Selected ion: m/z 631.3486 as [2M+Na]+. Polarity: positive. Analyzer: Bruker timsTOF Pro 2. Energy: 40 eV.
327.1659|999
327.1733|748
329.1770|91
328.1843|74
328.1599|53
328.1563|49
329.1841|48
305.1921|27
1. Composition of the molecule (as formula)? C17H24N2O3
